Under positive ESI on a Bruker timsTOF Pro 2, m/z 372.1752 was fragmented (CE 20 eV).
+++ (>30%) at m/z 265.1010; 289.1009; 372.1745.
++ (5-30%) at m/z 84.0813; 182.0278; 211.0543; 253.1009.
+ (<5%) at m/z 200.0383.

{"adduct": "[M+H]+", "formula": "C20H25N3O2S", "smiles": "Cc1cccc(NC2CCN(C(=O)c3csc(C4CCCO4)n3)CC2)c1", "name": "N-(3-methylphenyl)-1-[2-(oxolan-2-yl)-1,3-thiazole-4-carbonyl]piperidin-4-amine"}
